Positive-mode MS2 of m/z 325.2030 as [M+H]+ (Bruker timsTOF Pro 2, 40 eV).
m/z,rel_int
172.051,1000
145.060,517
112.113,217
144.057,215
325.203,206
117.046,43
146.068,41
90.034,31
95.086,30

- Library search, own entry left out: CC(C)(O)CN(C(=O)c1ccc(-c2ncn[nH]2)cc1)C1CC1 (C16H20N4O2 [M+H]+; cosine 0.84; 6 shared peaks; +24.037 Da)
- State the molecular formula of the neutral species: C19H24N4O
- Major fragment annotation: 172.051 C9H6N3O+; 144.057 C8H6N3+; 112.113 C7H14N+
- Going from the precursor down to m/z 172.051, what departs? C10H19N
- Give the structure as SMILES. C=CCC1N(C(=O)c2cccc(-n3cncn3)c2)CCCC1(C)C
